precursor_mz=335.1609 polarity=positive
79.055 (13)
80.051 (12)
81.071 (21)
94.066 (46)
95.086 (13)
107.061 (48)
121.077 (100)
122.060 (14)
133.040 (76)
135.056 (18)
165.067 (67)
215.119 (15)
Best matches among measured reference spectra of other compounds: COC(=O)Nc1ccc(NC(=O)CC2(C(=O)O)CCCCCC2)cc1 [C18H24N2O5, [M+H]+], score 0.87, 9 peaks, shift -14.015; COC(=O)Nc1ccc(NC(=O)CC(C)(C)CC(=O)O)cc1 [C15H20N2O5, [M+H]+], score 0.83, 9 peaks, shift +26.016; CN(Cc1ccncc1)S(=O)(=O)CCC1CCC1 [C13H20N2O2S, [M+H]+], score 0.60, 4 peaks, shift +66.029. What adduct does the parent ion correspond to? [M+H]+. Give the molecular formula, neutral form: C17H22N2O5. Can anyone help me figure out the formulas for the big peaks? 165.067 C8H9N2O2+; 133.040 C7H5N2O+; 121.077 C7H9N2+. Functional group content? carboxylic acid, amide, methoxy, carbamate, benzene ring. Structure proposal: O=C(O)C1(CC(=O)Nc2ccc(NC(=O)OC)cc2)CCCCC1. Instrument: Bruker timsTOF Pro 2. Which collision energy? 60 eV.
